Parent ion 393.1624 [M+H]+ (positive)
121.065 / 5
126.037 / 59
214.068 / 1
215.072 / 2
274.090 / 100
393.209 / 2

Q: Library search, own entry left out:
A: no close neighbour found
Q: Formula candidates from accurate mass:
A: C15H20N8O5 (-1.4 ppm), C23H24N2O2S (-1.8 ppm), C17H23F3N2O5 (-2.0 ppm); 63 CHNOPSFCl formulas within 5 ppm
Q: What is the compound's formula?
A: C23H24N2O2S
Q: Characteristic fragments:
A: 121.065 = methoxybenzyl
Q: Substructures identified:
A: amide; methoxy; aniline nitrogen; benzene ring; thiophene
Q: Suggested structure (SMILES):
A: c1(OC)ccc(CC(=O)NCC(c2cccs2)N2CCc3ccccc32)cc1
Q: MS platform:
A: Orbitrap ID-X
Q: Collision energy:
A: 20% (normalized)
